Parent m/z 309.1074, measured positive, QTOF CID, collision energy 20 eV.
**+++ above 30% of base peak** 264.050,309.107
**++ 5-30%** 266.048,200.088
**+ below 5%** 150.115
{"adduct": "[M+H]+", "formula": "C15H17FN2O2S", "smiles": "c1(S(=O)(=O)Nc2cccc(CN(C)C)c2)cccc(F)c1"}
